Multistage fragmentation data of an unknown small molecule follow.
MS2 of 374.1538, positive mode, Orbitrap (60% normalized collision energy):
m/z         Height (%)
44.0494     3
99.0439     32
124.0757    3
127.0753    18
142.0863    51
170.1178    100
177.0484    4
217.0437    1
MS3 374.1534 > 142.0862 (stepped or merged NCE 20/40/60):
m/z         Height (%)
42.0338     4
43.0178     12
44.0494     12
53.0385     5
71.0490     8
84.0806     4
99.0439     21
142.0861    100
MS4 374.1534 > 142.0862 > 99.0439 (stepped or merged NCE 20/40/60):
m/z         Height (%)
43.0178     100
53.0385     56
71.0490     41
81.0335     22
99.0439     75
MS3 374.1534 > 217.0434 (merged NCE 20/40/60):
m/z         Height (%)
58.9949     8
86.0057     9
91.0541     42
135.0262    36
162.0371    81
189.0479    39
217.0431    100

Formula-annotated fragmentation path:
C19H24N3O3S+ -(C12H12N2OS)-> C7H12NO2+ -(C2H5N)-> C5H7O2+
C19H24N3O3S+ -(C8H15NO2)-> C11H9N2OS+
ADDUCT	[M+H]+
FORMULA	C19H23N3O3S
SMILES	CCOC(=O)C1CCCN(CC(=O)Nc2nc(-c3ccccc3)cs2)C1
